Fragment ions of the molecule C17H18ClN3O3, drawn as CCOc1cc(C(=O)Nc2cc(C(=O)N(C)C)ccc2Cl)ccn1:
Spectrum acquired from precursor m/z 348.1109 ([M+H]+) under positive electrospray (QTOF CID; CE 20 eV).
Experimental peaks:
strong (>30%): 275.0223 [C13H8ClN2O3+] 348.1112 [C17H19ClN3O3+] 320.0798 [C15H15ClN3O3+] 303.0533 [C15H12ClN2O3+]
medium (5-30%): 239.0454 [C13H7N2O3+]
CCS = 177.3
